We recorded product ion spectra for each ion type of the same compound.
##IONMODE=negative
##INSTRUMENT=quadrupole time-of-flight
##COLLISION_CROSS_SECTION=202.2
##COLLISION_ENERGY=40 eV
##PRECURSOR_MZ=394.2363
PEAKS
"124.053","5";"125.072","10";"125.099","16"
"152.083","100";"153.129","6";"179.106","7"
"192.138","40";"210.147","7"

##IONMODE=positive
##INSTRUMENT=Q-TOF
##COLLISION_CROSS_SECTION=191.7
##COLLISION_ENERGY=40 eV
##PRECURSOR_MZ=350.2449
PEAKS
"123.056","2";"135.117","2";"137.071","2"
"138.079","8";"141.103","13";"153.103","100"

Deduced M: 349.2381 from 394.2363 as [M+HCOO]-; 349.2376 from 350.2449 as [M+H]+.
1. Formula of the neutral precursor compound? C19H31N3O3
2. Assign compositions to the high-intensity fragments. from the [M+H]+ precursor, 153.103 C8H13N2O+, 141.103 C7H13N2O+, 138.079 C7H10N2O+
3. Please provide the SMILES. CCc1nn(C)c(OC)c1CNC(=O)C1CC(O)(C2CCCCC2)C1
